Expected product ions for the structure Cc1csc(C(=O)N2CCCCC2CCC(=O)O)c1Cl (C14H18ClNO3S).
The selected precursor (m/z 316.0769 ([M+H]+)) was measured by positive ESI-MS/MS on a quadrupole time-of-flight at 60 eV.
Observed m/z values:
(78.9407 7) (87.0002 15) (94.9955 7) (96.0032 3) (130.9723 21) (158.9673 100)
Ion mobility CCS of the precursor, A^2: 166.2
